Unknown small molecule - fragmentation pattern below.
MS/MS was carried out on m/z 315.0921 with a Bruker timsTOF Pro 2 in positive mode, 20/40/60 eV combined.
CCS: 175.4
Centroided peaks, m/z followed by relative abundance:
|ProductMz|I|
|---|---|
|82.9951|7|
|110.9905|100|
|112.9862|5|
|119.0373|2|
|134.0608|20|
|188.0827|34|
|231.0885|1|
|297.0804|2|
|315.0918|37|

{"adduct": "[M+H]+", "formula": "C15H14N4O2S", "smiles": "COc1ccc(-c2nc(CNC(=O)c3cccs3)n[nH]2)cc1"}
